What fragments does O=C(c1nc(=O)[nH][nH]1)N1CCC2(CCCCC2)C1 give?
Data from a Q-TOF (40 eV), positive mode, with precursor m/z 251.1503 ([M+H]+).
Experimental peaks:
m/z = 67.0543 79.0547 81.0700 84.0195 95.0856 112.0144 129.0412 141.0409 251.1514
Relative intensity = 4 7 26 4 4 100 15 9 9
Collision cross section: 157.9
